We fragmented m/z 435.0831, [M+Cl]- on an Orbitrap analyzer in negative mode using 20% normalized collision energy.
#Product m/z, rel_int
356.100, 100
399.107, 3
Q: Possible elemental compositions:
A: C9H24Cl2F2N8OS (-0.5 ppm), C20H15F3N4O2 (-2.5 ppm), C15H21N4O7P (-2.7 ppm), C16H20N2O10 (+4.8 ppm); 96 CHNOPSFCl formulas within 5 ppm
Q: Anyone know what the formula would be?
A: C20H15F3N4O2
Q: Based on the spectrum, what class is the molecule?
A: Benzenoids > Benzene and substituted derivatives > Trifluoromethylbenzenes
Q: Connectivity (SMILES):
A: O=C1NC(c2ccc(C#N)nc2)C(C(C)=O)=C(C)N1c1cccc(C(F)(F)F)c1
